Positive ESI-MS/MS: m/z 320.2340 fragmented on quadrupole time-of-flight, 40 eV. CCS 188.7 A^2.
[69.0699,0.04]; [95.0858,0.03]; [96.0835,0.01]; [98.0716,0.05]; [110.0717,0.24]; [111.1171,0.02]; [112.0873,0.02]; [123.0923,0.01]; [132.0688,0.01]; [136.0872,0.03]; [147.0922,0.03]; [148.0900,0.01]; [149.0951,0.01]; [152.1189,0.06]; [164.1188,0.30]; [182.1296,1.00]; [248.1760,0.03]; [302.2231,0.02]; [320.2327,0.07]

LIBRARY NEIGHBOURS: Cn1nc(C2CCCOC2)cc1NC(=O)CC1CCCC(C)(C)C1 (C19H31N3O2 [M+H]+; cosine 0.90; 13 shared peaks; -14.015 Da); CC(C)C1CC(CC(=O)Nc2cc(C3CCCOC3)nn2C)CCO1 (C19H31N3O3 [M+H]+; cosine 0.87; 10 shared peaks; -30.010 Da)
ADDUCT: [M+H]+
NEUTRAL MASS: 319.2260
FORMULA: C18H29N3O2
GROUPS: amide; pyrazole
NAME: N-[1-methyl-3-(oxan-3-yl)-1H-pyrazol-5-yl]-2-(3-methylcyclohexyl)acetamide
SMILES: CC1CCCC(CC(=O)Nc2cc(C3CCCOC3)nn2C)C1
